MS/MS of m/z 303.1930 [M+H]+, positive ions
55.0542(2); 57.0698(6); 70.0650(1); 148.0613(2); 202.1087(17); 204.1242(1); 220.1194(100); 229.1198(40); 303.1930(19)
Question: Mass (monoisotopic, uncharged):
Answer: 302.1855
Question: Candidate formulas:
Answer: C17H25F3O (-0.1 ppm), C7H24ClFN10 (-0.2 ppm), C15H22N6O (+0.7 ppm), C14H26F4O2 (-3.9 ppm); 8 CHNOPSFCl formulas within 5 ppm
Question: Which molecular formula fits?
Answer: C15H22N6O
Question: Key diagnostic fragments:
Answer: 57.0698 = butyl cation
Question: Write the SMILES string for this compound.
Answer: CC(C)CNC(=O)c1nc(N2CCCC2)c2cnn(C)c2n1
Question: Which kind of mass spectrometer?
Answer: Orbitrap ID-X
Question: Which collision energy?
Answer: NCE 45
